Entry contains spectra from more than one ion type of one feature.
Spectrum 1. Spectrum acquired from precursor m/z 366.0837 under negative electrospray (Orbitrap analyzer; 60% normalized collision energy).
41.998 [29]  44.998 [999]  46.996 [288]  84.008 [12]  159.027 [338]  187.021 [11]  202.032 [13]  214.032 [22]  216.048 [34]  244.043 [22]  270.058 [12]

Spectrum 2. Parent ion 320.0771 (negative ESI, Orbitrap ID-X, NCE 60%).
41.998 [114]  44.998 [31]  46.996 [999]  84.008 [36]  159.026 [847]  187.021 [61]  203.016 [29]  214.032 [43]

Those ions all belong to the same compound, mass 321.0855 from 366.0837 as [M+HCOO]-, 321.0844 from 320.0771 as [M-H]-.
1. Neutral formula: C16H19NO2S2
2. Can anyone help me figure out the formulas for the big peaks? from the [M-H]- precursor, 214.032 C12H8NOS-, 187.021 C11H7OS-, 159.026 C10H7S-, 46.996 CH3S-, 41.998 CNO-
3. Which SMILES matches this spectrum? CSCCC(O)CNC(=O)c1ccc(-c2ccsc2)cc1
